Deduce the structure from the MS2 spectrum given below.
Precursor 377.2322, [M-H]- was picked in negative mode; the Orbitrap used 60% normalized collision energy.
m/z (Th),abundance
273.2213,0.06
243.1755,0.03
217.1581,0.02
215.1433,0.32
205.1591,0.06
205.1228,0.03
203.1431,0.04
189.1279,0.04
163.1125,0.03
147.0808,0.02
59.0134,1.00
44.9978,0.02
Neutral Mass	378.2406
Precursor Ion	C22H33O5-
Formula	C22H34O5
Smiles	CC(=O)OC1C(=O)C(C)=C(CCC(C)CC(=O)O)C2(C)CCCC(C)(C)C12
